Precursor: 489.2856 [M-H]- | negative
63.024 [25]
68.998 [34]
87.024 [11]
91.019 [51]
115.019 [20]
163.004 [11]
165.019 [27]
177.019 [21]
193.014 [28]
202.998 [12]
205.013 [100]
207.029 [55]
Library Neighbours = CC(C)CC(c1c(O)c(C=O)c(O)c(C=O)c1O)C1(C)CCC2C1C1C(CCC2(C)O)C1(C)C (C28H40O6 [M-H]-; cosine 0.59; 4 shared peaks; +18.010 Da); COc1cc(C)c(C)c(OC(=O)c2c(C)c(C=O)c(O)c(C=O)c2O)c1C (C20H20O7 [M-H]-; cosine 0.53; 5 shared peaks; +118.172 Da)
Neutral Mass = 490.2931
Candidate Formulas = C28H42O7 (-0.4 ppm), C24H39ClN8O (-1.3 ppm), C21H45ClF2N4O2S (+1.8 ppm), C26H42ClF3N2O (-1.8 ppm), C29H43FO3S (+2.4 ppm); 63 CHNOPSFCl formulas within 5 ppm
Formula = C28H42O7
Name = Macrocarpal J
Smiles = CC(C)CC(c1c(O)c(C=O)c(O)c(C=O)c1O)C1CCC(C)(O)C2CC(C(C)(C)O)CCC12C
Main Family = Myrtaceae
Instrument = Orbitrap ID-X, MSn scans merged into one pseudo-MS2
Collision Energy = merged NCE 20/40/60
